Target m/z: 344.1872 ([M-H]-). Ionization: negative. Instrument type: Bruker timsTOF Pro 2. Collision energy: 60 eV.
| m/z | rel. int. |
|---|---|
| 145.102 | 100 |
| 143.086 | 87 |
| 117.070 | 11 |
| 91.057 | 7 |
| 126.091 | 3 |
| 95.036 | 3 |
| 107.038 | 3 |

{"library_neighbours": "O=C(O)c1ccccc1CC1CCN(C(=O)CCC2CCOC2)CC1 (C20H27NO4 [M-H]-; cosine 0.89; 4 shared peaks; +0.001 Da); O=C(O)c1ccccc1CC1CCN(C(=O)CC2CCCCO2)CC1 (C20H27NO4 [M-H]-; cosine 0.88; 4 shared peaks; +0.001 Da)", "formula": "C20H27NO4", "rdbe": "8", "groups": "carboxylic acid; amide; benzene ring; piperidine", "smiles": "CC1CC(C(=O)N2CCC(Cc3ccccc3C(=O)O)CC2)CCO1"}
